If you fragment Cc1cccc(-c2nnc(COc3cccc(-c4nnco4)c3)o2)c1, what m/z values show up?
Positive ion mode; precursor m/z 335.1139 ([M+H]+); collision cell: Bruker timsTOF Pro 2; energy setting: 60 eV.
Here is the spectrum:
91.055:100[C7H7+] 119.050:67 115.055:15 132.068:15[C8H8N2+] 117.070:13 131.061:10[C8H7N2+] 104.050:6 105.034:3[C7H5O+]
Collision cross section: 178.1
